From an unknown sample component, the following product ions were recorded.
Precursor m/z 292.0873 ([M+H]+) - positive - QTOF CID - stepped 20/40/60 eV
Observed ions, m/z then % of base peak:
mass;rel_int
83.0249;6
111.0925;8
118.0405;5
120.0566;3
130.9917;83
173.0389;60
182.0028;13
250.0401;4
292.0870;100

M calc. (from [M+H]+): 292.0873 - 1.0073 = 291.0800 Da
My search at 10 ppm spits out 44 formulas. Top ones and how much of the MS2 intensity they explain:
C9H14FN5O3S -0.4 ppm, 100%
C12H10F5N3 +1.8 ppm, 97%
C10H18N3O3PS -2.1 ppm, 100%
C12H13N5O2S +3.5 ppm, 100%
Rather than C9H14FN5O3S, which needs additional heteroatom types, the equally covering C12H13N5O2S is selected (+3.5 ppm, RDBE 9).
What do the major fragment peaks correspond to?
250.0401 C9H8N5O2S+, loss of propene (C3H6)
182.0028 C6H4N3O2S+, loss of C6H10N2
173.0389 C6H9N2O2S+, loss of C6H5N3
130.9917 C3H3N2O2S+, loss of C9H11N3
118.0405 C6H4N3+, loss of C6H10N2O2S
111.0925 C6H11N2+, loss of C6H3N3O2S
Result: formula C12H13N5O2S, SMILES CC(C)n1cc(S(=O)(=O)Nc2ccnc(C#N)c2)cn1
